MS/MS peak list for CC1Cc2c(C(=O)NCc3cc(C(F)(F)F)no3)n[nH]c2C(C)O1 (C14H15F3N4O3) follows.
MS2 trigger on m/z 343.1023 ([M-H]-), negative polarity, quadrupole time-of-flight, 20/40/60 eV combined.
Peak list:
strong (>30%): 248.1043 343.1027 220.1095
medium (5-30%): 194.0937 107.0619 176.0830 233.0807 206.0934 151.0879 149.0721
CCS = 179.0
